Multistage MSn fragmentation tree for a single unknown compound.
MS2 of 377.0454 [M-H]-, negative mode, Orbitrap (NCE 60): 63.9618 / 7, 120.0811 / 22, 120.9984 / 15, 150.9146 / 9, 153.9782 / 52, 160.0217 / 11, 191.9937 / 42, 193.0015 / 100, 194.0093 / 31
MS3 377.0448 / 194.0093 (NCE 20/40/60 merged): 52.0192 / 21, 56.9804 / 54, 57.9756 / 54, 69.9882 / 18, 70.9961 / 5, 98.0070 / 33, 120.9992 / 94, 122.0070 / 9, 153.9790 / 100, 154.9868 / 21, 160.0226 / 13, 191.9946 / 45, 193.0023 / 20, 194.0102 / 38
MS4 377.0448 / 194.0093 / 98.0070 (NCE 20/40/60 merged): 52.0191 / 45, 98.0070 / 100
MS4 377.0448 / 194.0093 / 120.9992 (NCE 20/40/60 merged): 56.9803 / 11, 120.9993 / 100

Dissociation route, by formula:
C17H17N2O2S3-, minus C8H9NO2S gives C9H8NS2-, minus C5H4S gives C4H4NS-
C17H17N2O2S3-, minus C8H9NO2S gives C9H8NS2-, minus C3H5S gives C6H3NS-
1. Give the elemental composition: C17H18N2O2S3
2. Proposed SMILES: CCc1ccccc1NS(=O)(=O)c1cc(-c2nc(C)cs2)sc1C
